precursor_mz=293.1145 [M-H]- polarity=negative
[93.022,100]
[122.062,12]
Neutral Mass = 294.1216
Formula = C14H18N2O5
Fragments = 122.062 C7H8NO-; 93.022 C5H3NO-
Groups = carboxylic acid, amide, pyridine
Smiles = CCOc1cc(C(=O)NC2(C(=O)O)CCOCC2)ccn1
Name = 4-(2-ethoxypyridine-4-amido)oxane-4-carboxylic acid
Instrument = Bruker timsTOF Pro 2
Collision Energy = 60 eV
Ccs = 174.6
